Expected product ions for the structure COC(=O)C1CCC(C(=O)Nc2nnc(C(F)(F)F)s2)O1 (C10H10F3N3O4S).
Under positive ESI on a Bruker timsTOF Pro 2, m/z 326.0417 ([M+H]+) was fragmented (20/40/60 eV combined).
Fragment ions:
# Mass Abund annotation
69.035 0.24 C4H5O+
101.060 1.00 C5H9O2+
110.006 0.02
129.055 0.21 C6H9O3+
170.000 0.37
220.016 0.21
221.995 0.05
238.026 0.10
266.021 0.42 C8H7F3N3O2S+
326.042 0.42 C10H11F3N3O4S+
Collision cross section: 161.7
